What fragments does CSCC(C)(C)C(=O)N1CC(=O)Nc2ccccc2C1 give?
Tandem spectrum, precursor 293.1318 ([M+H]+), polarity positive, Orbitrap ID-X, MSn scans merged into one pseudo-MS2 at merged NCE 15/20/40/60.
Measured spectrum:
small (up to 5%): [51.023 [C4H3+]; 53.039 [C4H5+]; 61.011 [C2H5S+]; 91.054 [C7H7+]; 293.134]
medium (5 to 30%): [77.039 [C6H5+]; 79.054 [C6H7+]; 95.049 [C6H7O+]; 118.065 [C8H8N+]; 131.053 [C6H11OS+]]
large (over 30%): [55.054 [C4H7+]; 103.057 [C5H11S+]; 106.065 [C7H8N+]]
